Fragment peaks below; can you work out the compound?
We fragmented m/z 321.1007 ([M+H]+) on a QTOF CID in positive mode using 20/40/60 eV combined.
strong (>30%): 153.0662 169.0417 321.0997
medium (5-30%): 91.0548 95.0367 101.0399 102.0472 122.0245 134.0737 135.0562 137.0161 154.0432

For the [M+H]+ case the neutral comes to 321.1007 - 1.0073 = 320.0934 Da.
Mass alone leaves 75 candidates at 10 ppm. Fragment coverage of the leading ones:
C11H14F2N4O5 +0.6 ppm, 100%
C16H17ClN2O3 +2.0 ppm, 100%
C15H17N2O4P +2.6 ppm, 100%
Fragments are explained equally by C16H17ClN2O3 and C11H14F2N4O5; identified formula C16H17ClN2O3 (+2.0 ppm, RDBE 9).
Can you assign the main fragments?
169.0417 C9H10ClO+, loss of C7H8N2O2
154.0432 C8H9ClN+, loss of C8H9NO3
153.0662 C7H9N2O2+, loss of C9H9ClO
137.0161 C8H6Cl+, loss of C8H12N2O3
122.0245 C6H4NO2+, loss of C10H14ClNO
102.0472 C8H6+, loss of C8H12ClN2O3
101.0399 C8H5+, loss of C8H13ClN2O3
91.0548 C7H7+, loss of C9H11ClN2O3; benzyl/tropylium
Fragments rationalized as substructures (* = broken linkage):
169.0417 *C(COC)c1ccc(Cl)cc1
154.0432 *C(c1ccc(Cl)cc1)N(*)C
153.0662 *N(C)C(=O)c1ccc(O)nc1
137.0161 *CC(*)c1ccc(Cl)cc1
The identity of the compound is COCC(c1ccc(Cl)cc1)N(C)C(=O)c1ccc(O)nc1, formula C16H17ClN2O3.
Because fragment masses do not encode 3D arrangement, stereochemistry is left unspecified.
